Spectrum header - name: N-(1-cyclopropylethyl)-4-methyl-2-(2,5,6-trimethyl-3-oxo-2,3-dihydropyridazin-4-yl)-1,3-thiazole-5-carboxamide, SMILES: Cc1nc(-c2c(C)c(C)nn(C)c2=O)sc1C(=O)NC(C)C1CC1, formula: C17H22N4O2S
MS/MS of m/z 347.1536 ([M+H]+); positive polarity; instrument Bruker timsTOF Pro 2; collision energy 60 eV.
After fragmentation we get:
mz,height
70.9954,4
135.0562,5
136.0223,9
136.0630,3
138.0380,10
164.0172,7
164.0827,100
165.0538,5
179.0645,5
205.0445,4
207.0597,21
234.0710,10
236.0859,17
250.0655,4
262.0650,6
279.0915,8
